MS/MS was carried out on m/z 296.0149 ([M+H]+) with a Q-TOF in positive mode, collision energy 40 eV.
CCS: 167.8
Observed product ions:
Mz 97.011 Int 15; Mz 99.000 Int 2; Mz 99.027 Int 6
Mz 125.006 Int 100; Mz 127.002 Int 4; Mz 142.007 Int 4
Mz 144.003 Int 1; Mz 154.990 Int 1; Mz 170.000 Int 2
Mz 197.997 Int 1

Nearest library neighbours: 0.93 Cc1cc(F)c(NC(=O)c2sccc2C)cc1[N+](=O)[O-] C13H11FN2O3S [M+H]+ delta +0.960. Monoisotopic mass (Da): 295.0070. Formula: C13H10ClNO3S. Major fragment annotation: 142.007 C6H5ClNO+, 125.006 C6H5OS+, 99.027 C5H7S+, 97.011 C5H5S+. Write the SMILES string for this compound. c1scc(C(=O)Nc2ccc(C(=O)O)c(Cl)c2)c1C.
